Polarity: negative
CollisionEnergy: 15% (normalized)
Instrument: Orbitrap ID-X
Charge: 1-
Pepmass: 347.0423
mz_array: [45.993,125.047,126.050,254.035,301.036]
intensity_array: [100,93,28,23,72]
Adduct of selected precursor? [M+HCOO]-. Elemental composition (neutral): C8H7F5N4O3. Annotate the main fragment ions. 301.036 C8H6F5N4O3-, 125.047 C4H5N4O-, 45.993 NO2-. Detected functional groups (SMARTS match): amide; nitro; imidazole; trifluoromethyl. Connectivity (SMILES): n1ccn(CC(=O)NCC(F)(F)C(F)(F)F)c1[N+](=O)[O-]. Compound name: EF-5.
